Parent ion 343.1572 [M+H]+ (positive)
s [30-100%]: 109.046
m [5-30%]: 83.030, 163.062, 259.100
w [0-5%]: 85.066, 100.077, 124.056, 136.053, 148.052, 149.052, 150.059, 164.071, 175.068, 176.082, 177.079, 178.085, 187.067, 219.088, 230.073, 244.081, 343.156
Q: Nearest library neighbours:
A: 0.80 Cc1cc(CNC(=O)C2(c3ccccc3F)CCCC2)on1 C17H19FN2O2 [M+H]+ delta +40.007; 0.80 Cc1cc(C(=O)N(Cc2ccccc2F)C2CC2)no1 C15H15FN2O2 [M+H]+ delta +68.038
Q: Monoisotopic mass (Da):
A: 342.1492
Q: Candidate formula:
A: C18H19FN4O2
Q: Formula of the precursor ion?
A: C18H20FN4O2+
Q: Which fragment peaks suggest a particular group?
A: 109.046 = fluorobenzyl
Q: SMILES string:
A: Cc1noc2ncnc(N(Cc3cccc(F)c3)CC3CCCO3)c12
Q: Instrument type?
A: Bruker timsTOF Pro 2
Q: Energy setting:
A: 40 eV
Q: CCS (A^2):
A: 180.5
